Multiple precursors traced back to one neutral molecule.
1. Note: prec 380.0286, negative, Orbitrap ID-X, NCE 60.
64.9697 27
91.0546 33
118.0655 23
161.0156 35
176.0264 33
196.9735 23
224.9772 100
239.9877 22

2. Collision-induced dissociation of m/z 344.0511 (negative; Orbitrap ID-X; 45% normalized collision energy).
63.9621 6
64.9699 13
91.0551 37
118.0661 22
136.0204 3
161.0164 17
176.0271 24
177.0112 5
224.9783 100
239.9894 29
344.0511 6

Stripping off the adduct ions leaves 345.0592 from 380.0286 as [M+Cl]-; 345.0584 from 344.0511 as [M-H]-.
Based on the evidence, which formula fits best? C18H16ClNO2S. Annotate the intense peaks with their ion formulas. from the [M+Cl]- precursor, 224.9772 C10H6ClO2S-; 161.0156 C10H6Cl-; 64.9697 HO2S-. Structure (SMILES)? O=S(=O)(NCCc1ccccc1)c1ccc(Cl)c2ccccc12.
